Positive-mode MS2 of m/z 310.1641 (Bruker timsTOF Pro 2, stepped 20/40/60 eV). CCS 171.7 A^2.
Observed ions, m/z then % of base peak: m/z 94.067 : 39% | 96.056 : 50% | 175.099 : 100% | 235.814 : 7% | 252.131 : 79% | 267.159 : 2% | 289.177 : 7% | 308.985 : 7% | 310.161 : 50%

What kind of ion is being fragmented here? [M+Na]+. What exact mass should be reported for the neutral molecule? 287.1746. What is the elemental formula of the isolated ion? C15H21N5NaO+. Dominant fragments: 175.099 C9H11N4+. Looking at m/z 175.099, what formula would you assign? C9H11N4+. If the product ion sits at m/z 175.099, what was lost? C6H10NNaO. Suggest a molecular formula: C15H21N5O. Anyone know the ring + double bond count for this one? 8. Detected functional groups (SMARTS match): amide, tertiary amine, aniline nitrogen, benzene ring, imidazole. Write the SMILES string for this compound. C1CN(C(C)C(N)=O)CCCN1c1nc2ccccc2[nH]1.
